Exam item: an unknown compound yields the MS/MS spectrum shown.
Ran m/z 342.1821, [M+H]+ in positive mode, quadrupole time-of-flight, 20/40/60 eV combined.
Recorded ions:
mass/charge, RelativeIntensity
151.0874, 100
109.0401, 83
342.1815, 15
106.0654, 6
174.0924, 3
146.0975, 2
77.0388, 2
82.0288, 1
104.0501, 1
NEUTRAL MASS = 341.1739
FORMULA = C19H23N3O3
GROUPS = ester; lactam; benzene ring; pyrazole
SMILES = Cc1c(C(=O)OCC2CC(=O)N(c3ccccc3)C2)cnn1C(C)C
